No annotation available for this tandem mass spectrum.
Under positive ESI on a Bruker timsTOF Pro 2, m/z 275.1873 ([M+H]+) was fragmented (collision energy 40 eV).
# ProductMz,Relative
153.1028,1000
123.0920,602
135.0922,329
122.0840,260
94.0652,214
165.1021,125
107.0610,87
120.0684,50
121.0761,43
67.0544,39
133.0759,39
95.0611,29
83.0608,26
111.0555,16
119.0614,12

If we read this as [M+H]+, the neutral should be 275.1873 - 1.0073 = 274.1800 Da.
10 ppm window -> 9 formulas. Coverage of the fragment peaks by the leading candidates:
C12H23FN4O2 -1.8 ppm, 77%
C15H22N4O +2.4 ppm, 100%
C13H27N2O2P -3.6 ppm, 76%
C8H19FN10 +8.0 ppm, 63%
C12H26N4OS -9.9 ppm, 76%
Since C15H22N4O explains more fragment intensity than any rival, it was chosen (+2.4 ppm, RDBE 7).
Main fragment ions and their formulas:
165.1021 C9H13N2O+, loss of C6H10N2
153.1028 C8H13N2O+, loss of C7H10N2
135.0922 C8H11N2+, loss of C7H12N2O
123.0920 C7H11N2+, loss of C8H12N2O
122.0840 C7H10N2+, loss of C8H13N2O
121.0761 C7H9N2+, loss of C8H14N2O
120.0684 C7H8N2+, loss of C8H15N2O
107.0610 C6H7N2+, loss of C9H16N2O
94.0652 C6H8N+, loss of C9H15N3O
Solution: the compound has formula C15H22N4O and SMILES C(#N)C1(CNCC2CCOC2c2nccn2C)CCC1.
